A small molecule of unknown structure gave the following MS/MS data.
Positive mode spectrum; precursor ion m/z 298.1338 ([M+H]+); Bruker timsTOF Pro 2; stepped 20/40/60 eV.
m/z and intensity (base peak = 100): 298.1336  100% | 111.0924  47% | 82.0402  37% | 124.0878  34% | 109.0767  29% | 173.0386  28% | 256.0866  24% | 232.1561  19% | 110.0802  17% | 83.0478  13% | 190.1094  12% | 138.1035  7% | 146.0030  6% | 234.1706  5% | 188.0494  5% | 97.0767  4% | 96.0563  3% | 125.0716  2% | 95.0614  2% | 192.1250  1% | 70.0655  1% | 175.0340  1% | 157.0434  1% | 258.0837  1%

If [M+H]+ is correct, the neutral compound is 298.1338 - 1.0073 = 297.1265 Da.
Formula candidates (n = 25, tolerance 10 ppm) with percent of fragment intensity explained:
C10H13F2N9 +1.1 ppm, 83%
C12H19N5O2S +1.9 ppm, 94%
C10H24N3O3PS -3.6 ppm, 84%
C10H21FN3O4P +3.9 ppm, 84%
C13H20N3O3P +7.7 ppm, 86%
Most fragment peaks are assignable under C12H19N5O2S, so it is kept (+1.9 ppm, RDBE 6).
Fragments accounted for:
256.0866 C9H14N5O2S+, loss of propene (C3H6)
173.0386 C6H9N2O2S+, loss of C6H11N3
146.0030 C3H4N3O2S+, loss of C9H16N2
124.0878 C6H10N3+, loss of C6H10N2O2S
111.0924 C6H11N2+, loss of C6H9N3O2S
109.0767 C6H9N2+, loss of C6H11N3O2S
82.0402 C3H4N3+, loss of C9H16N2O2S
Interpreted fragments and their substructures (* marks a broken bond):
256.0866 *n1ccc(NS(=O)(=O)c2c(C)nn(C)c2C)n1
173.0386 *S(=O)(=O)c1c(C)nn(C)c1C
146.0030 *n1ccc(NS(*)(=O)=O)n1
124.0878 *Nc1ccn(C(C)C)n1
The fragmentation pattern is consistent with Cc1nn(C)c(C)c1S(=O)(=O)Nc1ccn(C(C)C)n1, formula C12H19N5O2S.
